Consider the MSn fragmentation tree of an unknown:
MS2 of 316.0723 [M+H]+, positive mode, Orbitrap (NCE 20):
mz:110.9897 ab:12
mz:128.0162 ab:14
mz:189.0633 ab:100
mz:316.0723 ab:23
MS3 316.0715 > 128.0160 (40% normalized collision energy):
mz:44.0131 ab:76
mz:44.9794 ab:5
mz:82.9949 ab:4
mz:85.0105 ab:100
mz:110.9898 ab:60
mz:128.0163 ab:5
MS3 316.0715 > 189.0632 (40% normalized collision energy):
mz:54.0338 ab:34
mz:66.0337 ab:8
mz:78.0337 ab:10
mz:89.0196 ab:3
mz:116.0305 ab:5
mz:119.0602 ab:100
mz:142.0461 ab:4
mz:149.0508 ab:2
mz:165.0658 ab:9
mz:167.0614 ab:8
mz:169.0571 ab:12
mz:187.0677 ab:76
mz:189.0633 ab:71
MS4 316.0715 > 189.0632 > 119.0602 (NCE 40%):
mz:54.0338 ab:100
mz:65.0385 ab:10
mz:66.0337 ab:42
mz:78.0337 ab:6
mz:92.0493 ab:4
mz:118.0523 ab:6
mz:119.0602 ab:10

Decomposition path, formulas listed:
C13H13F3N3OS+ -(C8H7F3N2)-> C5H6NOS+
C13H13F3N3OS+ -(C5H5NOS)-> C8H8F3N2+ -(CHF3)-> C7H7N2+
Candidate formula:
C13H12F3N3OS
Any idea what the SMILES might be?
Cc1cc(C(F)(F)F)nc(CCNC(=O)c2ccsc2)n1
